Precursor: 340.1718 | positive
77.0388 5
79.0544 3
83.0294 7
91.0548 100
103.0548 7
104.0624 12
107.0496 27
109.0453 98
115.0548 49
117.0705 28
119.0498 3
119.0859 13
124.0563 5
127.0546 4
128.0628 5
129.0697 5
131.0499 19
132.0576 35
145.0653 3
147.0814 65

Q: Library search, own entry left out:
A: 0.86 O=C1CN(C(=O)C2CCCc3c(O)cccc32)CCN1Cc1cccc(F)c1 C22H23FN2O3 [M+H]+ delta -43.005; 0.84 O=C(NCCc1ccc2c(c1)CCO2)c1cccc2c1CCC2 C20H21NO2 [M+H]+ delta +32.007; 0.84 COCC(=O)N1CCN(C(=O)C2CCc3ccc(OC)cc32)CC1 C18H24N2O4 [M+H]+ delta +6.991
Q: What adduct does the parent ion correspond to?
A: [M+H]+
Q: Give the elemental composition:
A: C21H22FNO2
Q: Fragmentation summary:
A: 129.0697 C10H9+, 119.0859 C9H11+, 115.0548 C9H7+, 109.0453 C7H6F+, 107.0496 C7H7O+, 104.0624 C8H8+, 103.0548 C8H7+, 91.0548 C7H7+
Q: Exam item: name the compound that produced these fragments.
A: 1-[(2-fluorophenyl)methyl]-N-(4-methoxy-2,3-dihydro-1H-inden-1-yl)cyclopropane-1-carboxamide
Q: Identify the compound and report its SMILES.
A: COc1cccc2c1CCC2NC(=O)C1(Cc2ccccc2F)CC1
Q: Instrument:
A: Bruker timsTOF Pro 2
Q: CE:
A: 60 eV
Q: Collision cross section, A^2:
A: 178.7
